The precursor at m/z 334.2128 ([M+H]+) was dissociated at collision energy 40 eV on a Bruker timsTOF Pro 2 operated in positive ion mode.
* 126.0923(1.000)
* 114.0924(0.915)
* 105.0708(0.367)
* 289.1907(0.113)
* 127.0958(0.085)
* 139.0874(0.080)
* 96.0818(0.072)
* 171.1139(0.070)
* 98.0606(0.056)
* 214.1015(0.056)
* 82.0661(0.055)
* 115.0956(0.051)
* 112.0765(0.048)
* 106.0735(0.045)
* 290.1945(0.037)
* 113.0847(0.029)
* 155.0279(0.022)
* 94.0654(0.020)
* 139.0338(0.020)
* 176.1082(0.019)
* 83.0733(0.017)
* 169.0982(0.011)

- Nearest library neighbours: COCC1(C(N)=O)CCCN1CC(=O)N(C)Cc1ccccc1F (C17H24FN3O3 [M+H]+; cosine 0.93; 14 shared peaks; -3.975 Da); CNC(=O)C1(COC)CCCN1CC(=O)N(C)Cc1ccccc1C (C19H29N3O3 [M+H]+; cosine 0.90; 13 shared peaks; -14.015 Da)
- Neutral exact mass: 333.2052
- Predicted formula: C18H27N3O3
- Assigned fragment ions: 126.0923 C7H12NO+; 114.0924 C6H12NO+; 105.0708 C8H9+
- Please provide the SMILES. COCC1(C(N)=O)CCCN1CC(=O)N(C)Cc1ccccc1C
